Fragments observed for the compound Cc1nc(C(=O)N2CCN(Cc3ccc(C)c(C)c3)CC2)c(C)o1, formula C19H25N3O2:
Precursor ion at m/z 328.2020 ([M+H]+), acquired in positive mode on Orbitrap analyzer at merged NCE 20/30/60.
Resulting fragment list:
# Abundant
119.0855 [C9H11+]
# Less abundant
91.0544 [C7H7+],208.1082 [C10H14N3O2+],210.1239 [C10H16N3O2+],328.2022 [C19H26N3O2+]
# Low abundance
117.0703 [C9H9+]
